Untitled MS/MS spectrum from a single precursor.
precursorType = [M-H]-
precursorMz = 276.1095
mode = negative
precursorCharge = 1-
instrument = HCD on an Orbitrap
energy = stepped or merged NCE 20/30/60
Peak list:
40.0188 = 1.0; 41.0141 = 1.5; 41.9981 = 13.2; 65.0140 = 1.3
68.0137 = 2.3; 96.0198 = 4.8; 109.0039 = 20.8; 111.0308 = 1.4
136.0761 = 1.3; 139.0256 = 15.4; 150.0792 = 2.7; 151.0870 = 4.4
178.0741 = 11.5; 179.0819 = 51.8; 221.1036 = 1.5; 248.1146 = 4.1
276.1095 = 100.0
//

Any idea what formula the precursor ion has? C12H14N5O3-
Product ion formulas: 179.0819 C9H11N2O2-; 139.0256 C4H3N4O2-; 109.0039 C4HN2O2-; 96.0198 C3H2N3O-; 41.9981 CNO-
Loss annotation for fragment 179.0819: C3H3N3O
Anything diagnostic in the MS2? 41.9981 = cyanate
Neutral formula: C12H15N5O3
Identify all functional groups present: amide
Q: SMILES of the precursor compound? O=C(NCc1nc(=O)[nH][nH]1)c1coc(C2CCCC2)n1
